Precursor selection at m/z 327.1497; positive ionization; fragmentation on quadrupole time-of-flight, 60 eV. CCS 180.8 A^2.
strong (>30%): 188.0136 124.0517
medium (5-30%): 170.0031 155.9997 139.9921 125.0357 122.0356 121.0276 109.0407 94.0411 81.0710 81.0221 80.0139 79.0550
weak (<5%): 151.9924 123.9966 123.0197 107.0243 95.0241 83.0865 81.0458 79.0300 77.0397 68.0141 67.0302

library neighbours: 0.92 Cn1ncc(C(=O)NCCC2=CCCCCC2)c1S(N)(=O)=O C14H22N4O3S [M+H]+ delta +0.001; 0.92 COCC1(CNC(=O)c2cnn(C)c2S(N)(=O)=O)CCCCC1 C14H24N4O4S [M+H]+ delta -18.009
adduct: [M+H]+
neutral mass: 326.1413
formula: C14H22N4O3S
smiles: Cn1ncc(C(=O)NC2CC2C2CCCCC2)c1S(N)(=O)=O
